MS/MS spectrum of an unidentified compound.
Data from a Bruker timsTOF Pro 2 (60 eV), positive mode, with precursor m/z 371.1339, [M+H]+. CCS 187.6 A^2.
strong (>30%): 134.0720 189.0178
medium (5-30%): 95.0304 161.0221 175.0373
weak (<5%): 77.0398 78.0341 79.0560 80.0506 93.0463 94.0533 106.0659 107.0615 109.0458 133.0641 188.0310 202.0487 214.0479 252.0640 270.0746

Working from [M+H]+: M = 371.1339 - 1.0073 = 370.1266 Da.
Searched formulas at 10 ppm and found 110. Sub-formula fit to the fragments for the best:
C11H15FN10O4 +1.2 ppm, 100%
C9H17F3N10OS +1.8 ppm, 97%
C18H18N4O5 -3.0 ppm, 96%
C16H17F3N4O3 +3.6 ppm, 100%
Explained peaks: C16H17F3N4O3 ties C11H15FN10O4. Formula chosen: C16H17F3N4O3 (+3.6 ppm, RDBE 9).
Consistent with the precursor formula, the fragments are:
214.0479 C10H7F3NO+, loss of C6H11N3O2
189.0178 C8H4F3O2+, loss of C8H14N4O
161.0221 C7H4F3O+, loss of C9H14N4O2
Cleavage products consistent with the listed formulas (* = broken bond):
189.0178 *C(=O)c1ccc(OC(F)(F)F)cc1
161.0221 *c1ccc(OC(F)(F)F)cc1
Thus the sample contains N-[2-(methoxymethyl)-5H,6H,7H,8H-[1,2,4]triazolo[1,5-a]pyridin-6-yl]-4-(trifluoromethoxy)benzamide (C16H17F3N4O3), drawn as COCc1nc2n(n1)CC(NC(=O)c1ccc(OC(F)(F)F)cc1)CC2.
